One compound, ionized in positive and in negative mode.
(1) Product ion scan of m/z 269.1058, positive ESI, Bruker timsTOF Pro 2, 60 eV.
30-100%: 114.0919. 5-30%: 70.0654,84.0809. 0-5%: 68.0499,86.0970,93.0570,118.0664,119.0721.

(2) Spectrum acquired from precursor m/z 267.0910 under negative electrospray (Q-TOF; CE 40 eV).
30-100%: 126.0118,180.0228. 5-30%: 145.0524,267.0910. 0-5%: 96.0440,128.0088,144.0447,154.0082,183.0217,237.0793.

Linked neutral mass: 268.0985 from 269.1058 as [M+H]+; 268.0983 from 267.0910 as [M-H]-
1. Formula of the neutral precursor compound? C13H17ClN2O2
2. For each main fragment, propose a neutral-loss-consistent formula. from the [M+H]+ precursor, 114.0919 C6H12NO+, 86.0970 C5H12N+, 84.0809 C5H10N+, 70.0654 C4H8N+
3. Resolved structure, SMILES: CC(C(=O)Nc1cccc(Cl)c1)N1CCOCC1
